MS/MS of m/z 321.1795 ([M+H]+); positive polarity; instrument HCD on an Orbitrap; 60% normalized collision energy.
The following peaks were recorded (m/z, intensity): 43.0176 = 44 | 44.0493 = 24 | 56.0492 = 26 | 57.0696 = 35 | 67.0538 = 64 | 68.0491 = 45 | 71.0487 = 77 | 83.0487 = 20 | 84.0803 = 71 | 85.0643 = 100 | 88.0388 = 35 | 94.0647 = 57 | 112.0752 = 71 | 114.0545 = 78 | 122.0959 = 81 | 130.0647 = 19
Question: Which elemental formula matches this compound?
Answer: C17H24N2O4
Question: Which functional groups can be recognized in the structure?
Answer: carboxylic acid; amide; secondary amine; benzene ring
Question: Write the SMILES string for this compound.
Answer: CCc1ccccc1NC(=O)CC(NCC1CCCO1)C(=O)O
Question: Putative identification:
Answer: 4-(2-ethylanilino)-4-oxo-2-(oxolan-2-ylmethylamino)butanoic acid
